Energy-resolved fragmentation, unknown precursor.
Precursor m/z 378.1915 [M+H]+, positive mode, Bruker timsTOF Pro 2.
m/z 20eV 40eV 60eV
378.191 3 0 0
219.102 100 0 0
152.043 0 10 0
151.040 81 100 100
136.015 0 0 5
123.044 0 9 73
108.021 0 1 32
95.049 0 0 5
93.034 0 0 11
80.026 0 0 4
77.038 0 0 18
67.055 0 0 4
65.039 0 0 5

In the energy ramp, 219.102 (C13H15O3+) starts as the base peak and 151.040 (C8H7O3+) ends as it.
What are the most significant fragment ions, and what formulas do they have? 219.102 C13H15O3+; 151.040 C8H7O3+; 123.044 C7H7O2+; 108.021 C6H4O2+; 93.034 C6H5O+; 77.038 C6H5+. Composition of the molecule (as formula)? C20H27NO6. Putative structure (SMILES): COc1cc(C(=O)N(CC(=O)O)C2CCOCC2)ccc1OC1CCCC1.
